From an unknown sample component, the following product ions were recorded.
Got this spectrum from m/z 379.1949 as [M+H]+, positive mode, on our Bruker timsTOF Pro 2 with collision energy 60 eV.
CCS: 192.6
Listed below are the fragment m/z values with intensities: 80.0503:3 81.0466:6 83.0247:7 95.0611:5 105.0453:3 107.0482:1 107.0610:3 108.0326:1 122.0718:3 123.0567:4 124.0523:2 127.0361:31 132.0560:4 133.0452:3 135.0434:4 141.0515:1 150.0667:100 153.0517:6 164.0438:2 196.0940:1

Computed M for [M+H]+: 379.1949 - 1.0073 = 378.1876
72 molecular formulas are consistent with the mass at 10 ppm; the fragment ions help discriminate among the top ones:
C14H22N10O3 0.0 ppm, 100%
C17H29F2N2O3P -2.0 ppm, 99%
C19H24F2N4O2 +2.4 ppm, 100%
C19H24F2N4O2 and C14H22N10O3 tie on the fragments. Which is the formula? C19H24F2N4O2 (+2.4 ppm, RDBE 9).
Taking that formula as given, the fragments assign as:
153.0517 C9H7F2+, loss of C10H18N4O2
150.0667 C7H8N3O+, loss of C12H17F2NO
132.0560 C7H6N3+, loss of C12H19F2NO2
127.0361 C7H5F2+, loss of C12H20N4O2
122.0718 C6H8N3+, loss of C13H17F2NO2
Rough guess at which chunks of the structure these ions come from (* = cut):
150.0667 *CCc1cc(NC(*)=O)n(C)n1
127.0361 *C(*)c1cc(F)ccc1F
122.0718 *CCc1cc(N*)n(C)n1
Our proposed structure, COCCc1cc(NC(=O)N2CCCC(c3cc(F)ccc3F)C2)n(C)n1, matches the formula C19H24F2N4O2.
